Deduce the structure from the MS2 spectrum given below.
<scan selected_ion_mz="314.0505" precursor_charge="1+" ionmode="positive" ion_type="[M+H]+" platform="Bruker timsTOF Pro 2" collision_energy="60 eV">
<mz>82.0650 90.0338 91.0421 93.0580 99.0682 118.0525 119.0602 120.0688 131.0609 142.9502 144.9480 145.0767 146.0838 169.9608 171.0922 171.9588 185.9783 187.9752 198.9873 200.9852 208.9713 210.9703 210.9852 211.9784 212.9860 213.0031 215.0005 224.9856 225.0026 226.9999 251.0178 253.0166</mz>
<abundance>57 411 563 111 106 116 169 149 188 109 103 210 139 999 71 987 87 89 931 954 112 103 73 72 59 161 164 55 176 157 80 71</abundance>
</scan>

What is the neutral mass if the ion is [M+H]+? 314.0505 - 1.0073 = 313.0432 Da.
Elemental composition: C12H16BrN3O2, +2.0 ppm, RDBE 6.
Diagnostic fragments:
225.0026 C9H10BrN2+, loss of C3H7NO2
198.9873 C7H8BrN2+, loss of C5H9NO2
169.9608 C6H5BrN+, loss of C6H12N2O2
145.0767 C9H9N2+, loss of C3H8BrNO2
131.0609 C8H7N2+, loss of C4H10BrNO2
91.0421 C6H5N+, loss of C6H12BrN2O2
90.0338 C6H4N+, loss of C6H13BrN2O2
Substructure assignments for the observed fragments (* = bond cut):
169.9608 *c1ncc(Br)cc1C
91.0421 *c1cnc(*)c(C)c1
90.0338 *c1cnc(*)c(C)c1
Identified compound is 1-(5-bromo-3-methylpyridin-2-yl)-3-hydroxypiperidine-3-carboxamide; C12H16BrN3O2; Cc1cc(Br)cnc1N1CCCC(O)(C(N)=O)C1
